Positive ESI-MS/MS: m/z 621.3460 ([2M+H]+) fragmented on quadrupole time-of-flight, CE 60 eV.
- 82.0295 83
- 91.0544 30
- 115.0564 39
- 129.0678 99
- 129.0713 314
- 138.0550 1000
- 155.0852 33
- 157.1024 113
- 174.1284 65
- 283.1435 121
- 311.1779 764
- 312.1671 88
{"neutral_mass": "310.1681", "formula": "C19H22N2O2", "fragments": "157.1024 C12H13+; 138.0550 C7H8NO2+; 129.0713 C10H9+", "smiles": "C1CCC12CN(C(=O)c1c(C)noc1CC)Cc1ccccc12", "name": "2'-(5-ethyl-3-methyl-1,2-oxazole-4-carbonyl)-2',3'-dihydro-1'H-spiro[cyclobutane-1,4'-isoquinoline]"}
